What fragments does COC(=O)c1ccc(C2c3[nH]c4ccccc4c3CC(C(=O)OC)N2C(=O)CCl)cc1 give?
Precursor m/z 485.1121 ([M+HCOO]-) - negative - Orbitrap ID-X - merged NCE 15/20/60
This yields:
STRONG at m/z 217.0893 276.1017 439.1046.
MEDIUM at m/z 216.0816 261.0788 274.0868.
WEAK at m/z 220.0764 249.0790 403.1281.
